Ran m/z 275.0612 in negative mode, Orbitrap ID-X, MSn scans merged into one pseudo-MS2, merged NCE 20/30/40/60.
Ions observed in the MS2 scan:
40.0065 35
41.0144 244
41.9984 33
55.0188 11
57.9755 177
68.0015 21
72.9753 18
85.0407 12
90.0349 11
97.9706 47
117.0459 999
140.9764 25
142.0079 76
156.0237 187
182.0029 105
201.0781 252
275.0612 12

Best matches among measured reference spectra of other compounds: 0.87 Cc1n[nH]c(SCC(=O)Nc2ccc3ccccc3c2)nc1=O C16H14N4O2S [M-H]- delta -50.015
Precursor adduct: [M-H]-
Exact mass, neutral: 276.0681
Possible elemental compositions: C7H15F2N2O5P (-0.7 ppm), C12H12N4O2S (+1.4 ppm), C10H14FN2O4P (+3.5 ppm), C7H13ClN8S (+4.5 ppm), C10H17N2O3PS (-4.6 ppm); 22 CHNOPSFCl formulas within 5 ppm
Neutral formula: C12H12N4O2S
Major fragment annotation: 182.0029 C6H4N3O2S-, 156.0237 C5H6N3OS-, 57.9755 CNS-
Assigned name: 2-[(5-hydroxy-6-methyl-1,2,4-triazin-3-yl)sulfanyl]-N-phenylacetamide
What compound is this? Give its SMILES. Cc1n[nH]c(SCC(=O)Nc2ccccc2)nc1=O
